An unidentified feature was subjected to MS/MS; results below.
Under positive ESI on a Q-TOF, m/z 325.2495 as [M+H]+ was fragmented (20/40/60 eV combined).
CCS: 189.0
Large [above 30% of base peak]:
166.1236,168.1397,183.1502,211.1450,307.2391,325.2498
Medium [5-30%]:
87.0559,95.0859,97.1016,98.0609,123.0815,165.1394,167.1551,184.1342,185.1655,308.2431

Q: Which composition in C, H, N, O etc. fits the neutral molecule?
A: C18H32N2O3
Q: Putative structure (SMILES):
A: CC1CCC(O)(C(=O)NCCNC(=O)CC2CCCCC2)CC1
